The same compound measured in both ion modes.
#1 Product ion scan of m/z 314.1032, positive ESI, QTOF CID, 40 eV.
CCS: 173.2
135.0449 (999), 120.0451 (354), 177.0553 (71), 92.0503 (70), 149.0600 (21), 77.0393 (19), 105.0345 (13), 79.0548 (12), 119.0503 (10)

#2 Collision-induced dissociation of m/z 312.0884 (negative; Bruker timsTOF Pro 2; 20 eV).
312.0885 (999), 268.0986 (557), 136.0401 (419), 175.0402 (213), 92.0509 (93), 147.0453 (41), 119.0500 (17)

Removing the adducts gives 313.0959 from 314.1032 as [M+H]+; 313.0957 from 312.0884 as [M-H]-.
Which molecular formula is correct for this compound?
C17H15NO5
Top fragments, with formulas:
from the [M+H]+ precursor, 177.0553 C10H9O3+, 135.0449 C8H7O2+, 120.0451 C7H6NO+, 92.0503 C6H6N+
Putative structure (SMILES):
O=C(CCc1ccc2c(c1)OCO2)Nc1ccccc1C(=O)O
